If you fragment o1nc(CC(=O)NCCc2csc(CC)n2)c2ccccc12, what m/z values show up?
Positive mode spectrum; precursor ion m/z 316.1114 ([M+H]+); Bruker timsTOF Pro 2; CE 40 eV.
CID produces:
dominant: 85.0109, 128.0536 [C6H10NS+], 132.0451 [C8H6NO+], 140.0537 [C7H10NS+], 160.0402 [C9H6NO2+]
intermediate: 77.0391 [C6H5+], 104.0500 [C7H6N+], 125.0301 [C6H7NS+], 133.0292, 157.0805 [C7H13N2S+]
minor: 142.0501
Collision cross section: 172.6
